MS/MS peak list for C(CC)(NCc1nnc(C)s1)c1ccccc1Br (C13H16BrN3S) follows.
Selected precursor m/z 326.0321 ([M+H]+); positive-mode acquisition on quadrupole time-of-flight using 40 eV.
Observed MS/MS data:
mz;Rel. Int.;ion
101.017;244;C3H5N2S+
118.078;31;C9H10+
130.044;57;C4H8N3S+
168.965;999;C7H6Br+
196.997;31;C9H10Br+
